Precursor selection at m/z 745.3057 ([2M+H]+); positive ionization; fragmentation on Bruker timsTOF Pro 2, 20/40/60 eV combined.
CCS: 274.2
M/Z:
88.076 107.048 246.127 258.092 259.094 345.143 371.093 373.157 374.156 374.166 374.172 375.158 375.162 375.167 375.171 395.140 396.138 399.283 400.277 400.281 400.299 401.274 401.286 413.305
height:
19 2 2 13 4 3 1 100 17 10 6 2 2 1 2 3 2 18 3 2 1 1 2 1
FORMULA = C20H21FN2O4
SMILES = O=C(COc1ccc(F)cc1)Nc1ccc(CC(=O)N2CCOCC2)cc1
NAME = 2-(4-fluorophenoxy)-N-{4-[2-(morpholin-4-yl)-2-oxoethyl]phenyl}acetamide
